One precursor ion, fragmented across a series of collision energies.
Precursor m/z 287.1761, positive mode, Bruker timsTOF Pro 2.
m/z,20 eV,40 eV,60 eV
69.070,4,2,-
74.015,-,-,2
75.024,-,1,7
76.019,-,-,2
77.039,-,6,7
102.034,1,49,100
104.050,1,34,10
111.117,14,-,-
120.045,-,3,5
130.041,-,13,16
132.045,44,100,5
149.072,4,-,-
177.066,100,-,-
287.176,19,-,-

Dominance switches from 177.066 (C9H9N2O2+) to 102.034 (C7H4N+) across the collision energy range.
Q: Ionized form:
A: [M+H]+
Q: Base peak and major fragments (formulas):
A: 177.066 C9H9N2O2+, 132.045 C8H6NO+, 111.117 C8H15+, 104.050 C7H6N+, 102.034 C7H4N+
Q: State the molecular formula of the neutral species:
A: C17H22N2O2
Q: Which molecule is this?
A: 2-(3-cyanophenoxy)-N-cyclooctylacetamide
Q: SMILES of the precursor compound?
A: C1CCCCC(NC(=O)COc2cccc(C#N)c2)CC1
